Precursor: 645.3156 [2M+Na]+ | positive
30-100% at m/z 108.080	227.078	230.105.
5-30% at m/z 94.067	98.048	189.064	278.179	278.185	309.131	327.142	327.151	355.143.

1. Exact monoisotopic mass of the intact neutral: 311.1634
2. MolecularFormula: C18H21N3O2
3. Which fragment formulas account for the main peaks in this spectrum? 108.080 C7H10N+, 94.067 C6H8N+
4. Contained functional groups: amide; benzene ring
5. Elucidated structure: Cc1ccc(CNC(=O)c2ccc(NC(=O)C3CC3)cc2)n1C
6. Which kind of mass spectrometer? Bruker timsTOF Pro 2
7. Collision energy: 60 eV
8. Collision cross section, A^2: 247.0
